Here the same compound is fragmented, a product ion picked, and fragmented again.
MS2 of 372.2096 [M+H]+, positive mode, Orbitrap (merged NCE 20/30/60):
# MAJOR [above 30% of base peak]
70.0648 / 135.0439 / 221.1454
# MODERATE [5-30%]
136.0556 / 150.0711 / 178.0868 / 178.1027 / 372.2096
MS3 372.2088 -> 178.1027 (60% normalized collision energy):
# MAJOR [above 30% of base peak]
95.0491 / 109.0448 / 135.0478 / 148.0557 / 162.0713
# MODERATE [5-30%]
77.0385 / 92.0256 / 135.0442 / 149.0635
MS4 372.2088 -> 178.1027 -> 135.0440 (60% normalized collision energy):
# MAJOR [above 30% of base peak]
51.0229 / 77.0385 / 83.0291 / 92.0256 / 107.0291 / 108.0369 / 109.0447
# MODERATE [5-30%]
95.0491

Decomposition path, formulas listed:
C21H27FN3O2+ -(C10H14N2O2)-> C11H13FN+
FORMULA	C21H26FN3O2
SMILES	COc1ccccc1C(=O)NC(C)c1cc(F)ccc1N1CCN(C)CC1
